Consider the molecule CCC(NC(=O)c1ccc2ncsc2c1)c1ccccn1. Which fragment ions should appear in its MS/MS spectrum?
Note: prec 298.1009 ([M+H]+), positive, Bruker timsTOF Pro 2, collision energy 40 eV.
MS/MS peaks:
s, >30%: 120.0811 / 134.0063 / 162.0015. m, 5-30%: 92.0498. w, <5%: 136.0218.
